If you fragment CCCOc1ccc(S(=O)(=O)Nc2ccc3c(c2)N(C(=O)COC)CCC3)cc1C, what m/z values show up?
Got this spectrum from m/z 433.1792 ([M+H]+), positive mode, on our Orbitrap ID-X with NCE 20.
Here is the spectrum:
s, above 30% of base peak	192.126 [C11H16N2O+]; 309.196; 373.158 [C20H25N2O3S+]; 433.179 [C22H29N2O5S+]
m, 5-30%	187.087 [C11H11N2O+]; 188.094 [C11H12N2O+]; 220.121 [C12H16N2O2+]
w, below 5%	161.108 [C10H13N2+]; 213.058 [C10H13O3S+]; 250.146; 267.149; 337.191; 401.153 [C21H25N2O4S+]
